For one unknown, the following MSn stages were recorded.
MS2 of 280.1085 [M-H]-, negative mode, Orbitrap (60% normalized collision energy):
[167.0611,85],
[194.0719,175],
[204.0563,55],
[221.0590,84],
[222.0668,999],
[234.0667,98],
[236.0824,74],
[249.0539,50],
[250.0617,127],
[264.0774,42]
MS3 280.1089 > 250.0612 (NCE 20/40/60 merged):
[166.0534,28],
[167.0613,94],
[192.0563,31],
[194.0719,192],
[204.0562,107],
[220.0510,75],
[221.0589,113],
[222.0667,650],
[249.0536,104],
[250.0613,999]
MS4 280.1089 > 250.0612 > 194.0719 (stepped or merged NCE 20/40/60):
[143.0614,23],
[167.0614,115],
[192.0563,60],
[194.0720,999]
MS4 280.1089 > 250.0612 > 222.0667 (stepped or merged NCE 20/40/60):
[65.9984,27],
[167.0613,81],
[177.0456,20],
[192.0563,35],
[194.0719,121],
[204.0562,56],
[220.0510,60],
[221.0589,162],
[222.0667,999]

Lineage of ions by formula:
C16H14N3O2- -(C2H6)-> C14H8N3O2- -(C2O2)-> C12H8N3-
C16H14N3O2- -(C2H6)-> C14H8N3O2- -(CO)-> C13H8N3O-
Suggest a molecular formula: C16H15N3O2
Candidate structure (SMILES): COc1cc2ncnc(Nc3ccccc3)c2cc1OC
Annotated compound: 6,7-dimethoxy-N-phenylquinazolin-4-amine
